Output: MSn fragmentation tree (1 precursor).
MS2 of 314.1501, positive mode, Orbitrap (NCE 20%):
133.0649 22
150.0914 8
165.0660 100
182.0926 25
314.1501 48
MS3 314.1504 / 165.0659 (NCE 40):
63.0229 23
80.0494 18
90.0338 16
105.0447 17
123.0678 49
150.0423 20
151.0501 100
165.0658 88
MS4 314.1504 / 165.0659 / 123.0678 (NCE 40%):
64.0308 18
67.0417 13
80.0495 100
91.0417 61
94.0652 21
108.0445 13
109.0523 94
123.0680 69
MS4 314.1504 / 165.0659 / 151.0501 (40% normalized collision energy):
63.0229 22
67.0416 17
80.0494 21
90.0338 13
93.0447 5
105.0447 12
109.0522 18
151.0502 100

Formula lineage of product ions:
C17H20N3O3+, minus C9H11NO gives C8H9N2O2+, minus CNO gives C7H9NO+
C17H20N3O3+, minus C9H11NO gives C8H9N2O2+, minus CH2 gives C7H7N2O2+
- Give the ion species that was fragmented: [M+H]+
- State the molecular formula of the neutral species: C17H19N3O3
- Structure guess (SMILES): COc1cc(CNC(=O)NC2c3ccccc3CC2O)ccn1
